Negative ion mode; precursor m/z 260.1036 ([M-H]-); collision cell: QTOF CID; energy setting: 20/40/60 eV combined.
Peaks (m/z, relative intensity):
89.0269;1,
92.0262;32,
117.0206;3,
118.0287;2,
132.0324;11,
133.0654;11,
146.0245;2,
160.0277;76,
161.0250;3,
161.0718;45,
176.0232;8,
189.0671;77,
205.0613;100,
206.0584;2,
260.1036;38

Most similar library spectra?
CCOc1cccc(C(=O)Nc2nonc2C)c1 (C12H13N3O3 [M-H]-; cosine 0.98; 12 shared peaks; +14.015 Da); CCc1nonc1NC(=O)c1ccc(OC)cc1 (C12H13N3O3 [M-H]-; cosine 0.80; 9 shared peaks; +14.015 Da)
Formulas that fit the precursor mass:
C9H19F3NO2P (+1.2 ppm), C13H15N3O3 (-1.8 ppm), C13H18ClF2N (+5.0 ppm); 14 CHNOPSFCl formulas within 10 ppm
Which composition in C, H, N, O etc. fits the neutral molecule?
C13H15N3O3
Any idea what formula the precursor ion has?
C13H14N3O3-
Q: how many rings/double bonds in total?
8
What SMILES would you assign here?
CCOc1cccc(C(=O)Nc2nonc2CC)c1
Name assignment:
3-ethoxy-N-(4-ethyl-1,2,5-oxadiazol-3-yl)benzamide
